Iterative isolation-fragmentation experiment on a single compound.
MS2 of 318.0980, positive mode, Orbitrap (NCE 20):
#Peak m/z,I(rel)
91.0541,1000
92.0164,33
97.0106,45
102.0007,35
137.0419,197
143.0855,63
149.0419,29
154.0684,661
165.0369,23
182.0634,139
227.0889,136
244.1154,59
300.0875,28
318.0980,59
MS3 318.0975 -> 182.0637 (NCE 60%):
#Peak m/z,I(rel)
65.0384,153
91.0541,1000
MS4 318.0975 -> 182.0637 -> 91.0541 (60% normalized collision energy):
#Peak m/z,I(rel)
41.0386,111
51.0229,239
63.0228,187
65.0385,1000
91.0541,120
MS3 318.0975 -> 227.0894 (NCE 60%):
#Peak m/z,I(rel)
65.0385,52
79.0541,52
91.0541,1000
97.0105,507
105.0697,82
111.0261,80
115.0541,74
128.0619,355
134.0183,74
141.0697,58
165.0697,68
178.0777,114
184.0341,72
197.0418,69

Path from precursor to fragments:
C17H20NOS2+ -(C8H8S)-> C9H12NOS+ -(C2H5NOS)-> C7H7+
What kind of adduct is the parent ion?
[M+H]+
What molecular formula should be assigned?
C17H19NOS2
Q: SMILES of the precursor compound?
O=C(CSCc1ccccc1)NCC1(c2ccsc2)CC1
